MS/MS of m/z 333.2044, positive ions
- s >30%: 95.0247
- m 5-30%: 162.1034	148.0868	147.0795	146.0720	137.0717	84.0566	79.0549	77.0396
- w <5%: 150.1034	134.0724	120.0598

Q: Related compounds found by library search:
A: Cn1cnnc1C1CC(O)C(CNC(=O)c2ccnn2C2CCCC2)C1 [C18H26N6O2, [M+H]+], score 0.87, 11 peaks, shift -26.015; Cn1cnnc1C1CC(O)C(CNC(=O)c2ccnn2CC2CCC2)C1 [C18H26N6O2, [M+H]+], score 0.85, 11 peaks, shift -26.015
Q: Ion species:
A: [M+H]+
Q: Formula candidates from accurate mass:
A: C16H24N6O2 (+3.2 ppm), C13H28ClF3N4 (+5.0 ppm), C11H24F4N6O (+7.1 ppm), C17H29FO5 (-8.4 ppm); 27 CHNOPSFCl formulas within 10 ppm
Q: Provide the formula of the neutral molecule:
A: C16H24N6O2
Q: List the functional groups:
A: amide; alcohol; pyrazole
Q: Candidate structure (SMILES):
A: C1C(c2nncn2C)CC(O)C1CNC(=O)c1ccnn1CCC
Q: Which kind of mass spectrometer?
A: Bruker timsTOF Pro 2
Q: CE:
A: 60 eV
Q: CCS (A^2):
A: 181.0
